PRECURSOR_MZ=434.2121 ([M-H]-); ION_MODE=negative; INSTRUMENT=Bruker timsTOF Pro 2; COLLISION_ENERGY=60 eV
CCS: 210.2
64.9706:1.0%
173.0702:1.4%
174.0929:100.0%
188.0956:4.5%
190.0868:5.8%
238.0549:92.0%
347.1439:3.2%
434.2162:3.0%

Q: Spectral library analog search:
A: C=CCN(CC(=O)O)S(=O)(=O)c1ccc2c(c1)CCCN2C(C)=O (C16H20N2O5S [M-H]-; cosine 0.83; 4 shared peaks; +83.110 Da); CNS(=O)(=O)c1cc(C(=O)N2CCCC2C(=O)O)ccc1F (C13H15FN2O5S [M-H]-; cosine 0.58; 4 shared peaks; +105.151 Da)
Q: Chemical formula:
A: C22H33N3O4S
Q: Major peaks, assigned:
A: 347.1439 C18H23N2O3S-; 238.0549 C11H12NO3S-; 174.0929 C11H12NO-
Q: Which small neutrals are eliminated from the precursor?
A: C4H9NO (morpholine) to 347.1439
Q: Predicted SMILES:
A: CC(=O)N1CCCc2cc(S(=O)(=O)NCC3(N4CCOCC4)CCCCC3)ccc21
